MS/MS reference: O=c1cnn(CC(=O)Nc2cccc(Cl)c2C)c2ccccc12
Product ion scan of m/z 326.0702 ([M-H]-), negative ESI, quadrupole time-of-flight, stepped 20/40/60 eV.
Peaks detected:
326.070 | 100
145.041 | 76
129.046 | 45
159.056 | 32
102.036 | 20
131.061 | 17
185.035 | 7
132.046 | 4
